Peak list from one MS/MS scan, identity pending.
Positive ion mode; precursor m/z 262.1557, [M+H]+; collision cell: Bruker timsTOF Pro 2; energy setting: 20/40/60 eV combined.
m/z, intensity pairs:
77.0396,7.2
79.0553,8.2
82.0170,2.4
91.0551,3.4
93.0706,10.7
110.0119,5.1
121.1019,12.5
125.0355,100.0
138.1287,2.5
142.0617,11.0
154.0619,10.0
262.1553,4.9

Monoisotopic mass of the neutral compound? 261.1477. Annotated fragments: 154.0619 C6H8N3O2+; 142.0617 C5H8N3O2+; 125.0355 C5H5N2O2+; 121.1019 C9H13+; 93.0706 C7H9+. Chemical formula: C14H19N3O2. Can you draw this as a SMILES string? COc1cc(C(=O)N2CC3(CCC3)C2C2CC2)n[nH]1. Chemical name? 1-cyclopropyl-2-(5-methoxy-1H-pyrazole-3-carbonyl)-2-azaspiro[3.3]heptane.
